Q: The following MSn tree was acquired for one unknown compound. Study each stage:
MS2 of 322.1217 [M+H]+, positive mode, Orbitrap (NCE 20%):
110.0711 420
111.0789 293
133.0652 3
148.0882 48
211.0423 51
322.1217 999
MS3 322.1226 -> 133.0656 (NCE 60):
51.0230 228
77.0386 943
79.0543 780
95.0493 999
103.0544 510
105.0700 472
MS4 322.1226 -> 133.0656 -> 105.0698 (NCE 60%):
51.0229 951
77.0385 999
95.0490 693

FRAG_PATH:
C15H20N3O3S+ -(C6H11N3O2S)-> C9H9O+ -(CO)-> C8H9+
Formula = C15H19N3O3S
Smiles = CN(c1ccn(C)n1)S(=O)(=O)c1ccc2c(c1)CC(C)(C)O2
